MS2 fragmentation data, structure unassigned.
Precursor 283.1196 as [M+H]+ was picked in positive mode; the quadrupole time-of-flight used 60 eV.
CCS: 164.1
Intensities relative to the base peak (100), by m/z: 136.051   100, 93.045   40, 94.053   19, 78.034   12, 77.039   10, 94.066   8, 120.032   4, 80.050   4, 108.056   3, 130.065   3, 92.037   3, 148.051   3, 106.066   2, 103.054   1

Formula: C15H14N4O2
Smiles: O=C(CCn1nc2ccccn2c1=O)Nc1ccccc1
